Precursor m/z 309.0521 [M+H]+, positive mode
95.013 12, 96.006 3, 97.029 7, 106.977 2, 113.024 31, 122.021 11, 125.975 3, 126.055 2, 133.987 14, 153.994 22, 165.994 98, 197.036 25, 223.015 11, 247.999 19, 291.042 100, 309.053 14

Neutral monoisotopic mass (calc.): 308.0442. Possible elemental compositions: C13H15ClF2O2S (-0.4 ppm), C11H11F3N2O3S (+1.9 ppm), C16H9ClN4O (-5.4 ppm), C11H8F4N2O4 (+9.1 ppm); 84 CHNOPSFCl formulas within 10 ppm. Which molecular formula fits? C11H11F3N2O3S. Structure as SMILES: CN(Cc1nc(C(F)(F)F)cs1)C(=O)C1(C(=O)O)CC1. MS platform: Bruker timsTOF Pro 2. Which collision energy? 20/40/60 eV combined. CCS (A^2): 155.5.
